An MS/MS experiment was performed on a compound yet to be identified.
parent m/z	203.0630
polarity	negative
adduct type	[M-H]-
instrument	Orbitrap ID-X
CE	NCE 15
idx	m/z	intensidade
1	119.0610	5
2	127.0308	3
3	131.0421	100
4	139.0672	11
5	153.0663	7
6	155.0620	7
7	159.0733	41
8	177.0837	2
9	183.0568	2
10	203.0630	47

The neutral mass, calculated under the [M-H]- assumption, is 203.0630 + 1.0073 = 204.0703 Da.
Formula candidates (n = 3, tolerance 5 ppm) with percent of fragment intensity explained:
C13H13Cl -1.5 ppm, 0%
C11H9FN2O +1.9 ppm, 15%
C8H10F2N2O2 -3.7 ppm, 99%
For C8H10F2N2O2, m/z 131.0421 corresponds to C5H5F2N2-; C11H9FN2O offers no such fragment.
C8H10F2N2O2 was retained as the molecular formula: -3.7 ppm, RDBE 4, best fragment agreement.
Fragment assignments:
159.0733 C7H9F2N2-, loss of carbon dioxide (CO2)
155.0620 C7H8FN2O-, loss of CHFO
153.0663 C7H9N2O2-, loss of CF2
139.0672 C7H8FN2-, loss of CHFO2
131.0421 C5H5F2N2-, loss of C3H4O2
119.0610 C7H7N2-, loss of CH2F2O2
This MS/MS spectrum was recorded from CCn1nc(C)c(C(=O)O)c1C(F)F, which has the formula C8H10F2N2O2.
